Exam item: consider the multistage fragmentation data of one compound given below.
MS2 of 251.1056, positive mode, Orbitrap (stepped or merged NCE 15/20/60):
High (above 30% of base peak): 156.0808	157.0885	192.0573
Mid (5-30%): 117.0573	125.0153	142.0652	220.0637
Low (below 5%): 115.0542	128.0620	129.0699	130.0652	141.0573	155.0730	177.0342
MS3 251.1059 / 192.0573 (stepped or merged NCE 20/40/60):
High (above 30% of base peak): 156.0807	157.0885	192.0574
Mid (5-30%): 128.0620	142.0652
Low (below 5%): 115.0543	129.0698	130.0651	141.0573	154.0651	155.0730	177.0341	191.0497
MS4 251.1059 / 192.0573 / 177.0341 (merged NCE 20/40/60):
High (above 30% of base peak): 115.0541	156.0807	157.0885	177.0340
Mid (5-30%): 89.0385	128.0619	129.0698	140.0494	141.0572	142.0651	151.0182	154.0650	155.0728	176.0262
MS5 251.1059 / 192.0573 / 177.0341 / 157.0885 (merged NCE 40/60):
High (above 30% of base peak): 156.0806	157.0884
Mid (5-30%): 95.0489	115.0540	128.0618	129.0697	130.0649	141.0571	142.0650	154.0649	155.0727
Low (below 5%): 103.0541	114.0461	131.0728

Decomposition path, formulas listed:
C12H16ClN4+, minus CH5N3 gives C11H11ClN+, minus CH3 gives C10H8ClN+
1. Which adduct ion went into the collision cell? [M+H]+
2. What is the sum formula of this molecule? C12H15ClN4
3. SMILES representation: CNC(C)c1cn(-c2ccc(Cl)cc2C)nn1
